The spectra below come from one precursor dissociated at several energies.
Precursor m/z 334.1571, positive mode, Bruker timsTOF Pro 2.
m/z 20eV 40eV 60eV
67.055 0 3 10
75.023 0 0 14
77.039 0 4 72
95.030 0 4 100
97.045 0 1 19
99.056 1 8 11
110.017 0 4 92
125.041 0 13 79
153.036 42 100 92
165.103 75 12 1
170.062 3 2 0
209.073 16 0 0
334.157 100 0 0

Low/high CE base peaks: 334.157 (C17H21FN3O3+) / 95.030 (C6H4F+).
{"adduct": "[M+H]+", "fragments": "153.036 C8H6FO2+; 125.041 C7H6FO+; 99.056 C4H7N2O+; 97.045 C6H6F+; 95.030 C6H4F+; 77.039 C6H5+; 75.023 C6H3+", "formula": "C17H20FN3O3", "smiles": "COc1cccc(C(=O)NC2CCC(Cc3nnc(C)o3)C2)c1F"}
